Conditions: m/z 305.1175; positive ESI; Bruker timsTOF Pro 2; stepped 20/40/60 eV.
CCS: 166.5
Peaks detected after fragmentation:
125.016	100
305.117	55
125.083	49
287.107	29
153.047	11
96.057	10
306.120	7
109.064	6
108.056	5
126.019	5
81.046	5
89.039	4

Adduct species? [M+H]+. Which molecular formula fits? C15H17ClN4O. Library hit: N-[(4-aminopyrimidin-2-yl)methyl]-3-(2-chlorophenyl)-2-methylpropanamide. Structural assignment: c1cccc(CC(C)C(=O)NCc2nccc(N)n2)c1Cl.
